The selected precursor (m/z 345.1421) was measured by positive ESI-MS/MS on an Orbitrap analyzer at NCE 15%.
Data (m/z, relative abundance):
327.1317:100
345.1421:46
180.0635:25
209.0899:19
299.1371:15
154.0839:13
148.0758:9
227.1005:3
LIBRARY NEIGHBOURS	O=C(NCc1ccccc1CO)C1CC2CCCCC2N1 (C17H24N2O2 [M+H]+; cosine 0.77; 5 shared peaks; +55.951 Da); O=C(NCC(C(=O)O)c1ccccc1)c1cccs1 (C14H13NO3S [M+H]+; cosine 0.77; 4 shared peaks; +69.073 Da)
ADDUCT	[M+H]+
FORMULA	C16H19F3N2O3
PRECURSOR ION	C16H20F3N2O3+
FRAGMENTS	327.1317 C16H18F3N2O2+, 299.1371 C15H18F3N2O+, 227.1005 C8H14F3N2O2+, 209.0899 C8H12F3N2O+, 180.0635 C7H9F3NO+, 154.0839 C6H11F3N+, 148.0758 C9H10NO+
NEUTRAL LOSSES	H2O (water) to 327.1317, CH2O2 (formic acid (or H2O + CO)) to 299.1371
SMILES	C1CC(C(F)(F)F)CCN1C(=O)NCC(C(=O)O)c1ccccc1
